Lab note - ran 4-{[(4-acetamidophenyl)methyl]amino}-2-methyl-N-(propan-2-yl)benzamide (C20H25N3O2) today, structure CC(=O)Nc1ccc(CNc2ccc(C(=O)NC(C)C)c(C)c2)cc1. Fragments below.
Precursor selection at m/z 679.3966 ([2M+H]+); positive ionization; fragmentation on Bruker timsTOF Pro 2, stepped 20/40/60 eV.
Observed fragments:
106.066 4
134.061 13
148.077 8
281.129 100
298.192 2
340.203 66
